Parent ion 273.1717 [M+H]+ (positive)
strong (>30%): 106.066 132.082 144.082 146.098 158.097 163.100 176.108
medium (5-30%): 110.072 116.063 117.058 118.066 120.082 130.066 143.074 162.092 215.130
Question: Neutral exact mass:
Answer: 272.1637
Question: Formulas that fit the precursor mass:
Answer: C7H22ClFN8 (+1.6 ppm), C12H21FN4O2 (-1.6 ppm), C15H20N4O (+2.6 ppm), C13H25N2O2P (-3.5 ppm), C15H28S2 (+4.3 ppm); 11 CHNOPSFCl formulas within 10 ppm
Question: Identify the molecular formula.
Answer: C15H20N4O
Question: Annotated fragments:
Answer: 176.108 C11H14NO+, 163.100 C8H11N4+, 144.082 C10H10N+, 132.082 C9H10N+, 106.066 C7H8N+
Question: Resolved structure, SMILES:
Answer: c12ccccc1N(Cc1n[nH]c(CC)n1)CC(CO)C2
Question: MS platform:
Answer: Bruker timsTOF Pro 2
Question: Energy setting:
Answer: 40 eV
Question: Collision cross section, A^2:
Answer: 162.0
